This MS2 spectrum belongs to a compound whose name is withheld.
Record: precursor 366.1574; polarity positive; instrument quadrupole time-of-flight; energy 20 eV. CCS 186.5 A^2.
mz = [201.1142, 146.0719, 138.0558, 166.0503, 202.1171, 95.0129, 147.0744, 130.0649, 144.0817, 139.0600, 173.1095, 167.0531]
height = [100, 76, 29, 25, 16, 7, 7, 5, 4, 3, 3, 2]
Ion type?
[M+H]+
Theoretical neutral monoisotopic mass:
365.1488
Determine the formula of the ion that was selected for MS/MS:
C19H20N5O3+
MS2 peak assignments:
201.1142 C11H13N4+; 166.0503 C8H8NO3+; 146.0719 C8H8N3+; 138.0558 C7H8NO2+; 95.0129 C5H3O2+
Can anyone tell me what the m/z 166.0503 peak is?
C8H8NO3+
Single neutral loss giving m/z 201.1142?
C8H7NO3
Assigned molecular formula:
C19H19N5O3
IHD?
13
Contained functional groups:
amide, benzene ring, furan
Inferred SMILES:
c1cccc(-c2cn(C3CN(C(=O)C(C)NC(=O)c4ccoc4)C3)nn2)c1
